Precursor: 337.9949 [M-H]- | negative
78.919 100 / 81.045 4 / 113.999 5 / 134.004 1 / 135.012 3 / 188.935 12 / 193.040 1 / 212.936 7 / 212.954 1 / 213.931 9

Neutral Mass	339.0019
Formula	C13H11BrFN3O2
Groups	amide, benzene ring, pyrazole, aryl fluoride, aryl bromide
Name	N-(5-bromo-6-fluoro-2,3-dihydro-1-benzofuran-3-yl)-1-methyl-1H-pyrazole-5-carboxamide
Smiles	Cn1nccc1C(=O)NC1COc2cc(F)c(Br)cc21
Instrument	Bruker timsTOF Pro 2
Collision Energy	60 eV
Ccs	165.8
